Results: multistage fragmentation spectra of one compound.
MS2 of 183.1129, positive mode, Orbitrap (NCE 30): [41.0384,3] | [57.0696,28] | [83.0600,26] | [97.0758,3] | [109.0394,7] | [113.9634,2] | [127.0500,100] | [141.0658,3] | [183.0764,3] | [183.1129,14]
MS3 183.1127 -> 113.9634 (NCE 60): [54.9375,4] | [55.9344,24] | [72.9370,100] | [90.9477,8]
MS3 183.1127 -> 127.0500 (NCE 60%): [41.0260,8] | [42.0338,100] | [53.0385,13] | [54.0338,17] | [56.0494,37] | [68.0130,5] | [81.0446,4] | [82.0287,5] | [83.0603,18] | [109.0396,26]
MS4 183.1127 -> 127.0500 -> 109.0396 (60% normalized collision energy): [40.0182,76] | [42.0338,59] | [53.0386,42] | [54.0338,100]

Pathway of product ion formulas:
C9H15N2O2+ -(C4H8)-> C5H7N2O2+ -(H2O)-> C5H5N2O+
Q: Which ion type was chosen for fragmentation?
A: [M+H]+
Q: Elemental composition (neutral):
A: C9H14N2O2
Q: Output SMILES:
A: CCC(C)n1ncc(C(=O)O)c1C
